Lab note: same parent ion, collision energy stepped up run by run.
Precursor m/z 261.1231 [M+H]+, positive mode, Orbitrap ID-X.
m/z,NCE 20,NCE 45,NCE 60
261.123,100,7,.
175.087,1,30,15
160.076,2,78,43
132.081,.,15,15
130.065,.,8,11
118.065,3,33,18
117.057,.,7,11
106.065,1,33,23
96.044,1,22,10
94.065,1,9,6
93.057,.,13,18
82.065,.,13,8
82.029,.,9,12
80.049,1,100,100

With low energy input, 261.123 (C14H17N2O3+) is the prominent product ion; with high energy input, 80.049 (C5H6N+) is.
Write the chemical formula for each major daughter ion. 175.087 C10H11N2O+; 160.076 C10H10NO+; 132.081 C9H10N+; 130.065 C9H8N+; 118.065 C8H8N+; 117.057 C8H7N+; 106.065 C7H8N+; 96.044 C5H6NO+. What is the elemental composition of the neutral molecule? C14H16N2O3. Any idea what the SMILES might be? O=C(O)C1CCC(=O)N(C2CC2)C1c1ccncc1.
